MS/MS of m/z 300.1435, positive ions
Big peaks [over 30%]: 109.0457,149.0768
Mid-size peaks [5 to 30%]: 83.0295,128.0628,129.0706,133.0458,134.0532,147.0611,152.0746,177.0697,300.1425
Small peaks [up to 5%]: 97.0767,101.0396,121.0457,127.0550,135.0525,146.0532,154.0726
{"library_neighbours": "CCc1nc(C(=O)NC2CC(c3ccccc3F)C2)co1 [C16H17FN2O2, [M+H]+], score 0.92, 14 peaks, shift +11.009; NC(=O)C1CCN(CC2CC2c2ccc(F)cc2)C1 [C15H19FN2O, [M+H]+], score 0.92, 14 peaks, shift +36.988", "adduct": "[M+H]+", "neutral_mass": "299.1355", "formula": "C15H22FNO2S", "fragments": "152.0746 C5H14NO2S+; 149.0768 C10H10F+; 109.0457 C7H6F+", "groups": "sulfone; secondary amine; benzene ring; aryl fluoride", "smiles": "CC(CS(=O)(=O)CC)NC1CC(c2ccc(F)cc2)C1", "name": "N-[1-(ethanesulfonyl)propan-2-yl]-3-(4-fluorophenyl)cyclobutan-1-amine", "instrument": "Bruker timsTOF Pro 2", "collision_energy": "20/40/60 eV combined", "ccs": "172.0"}
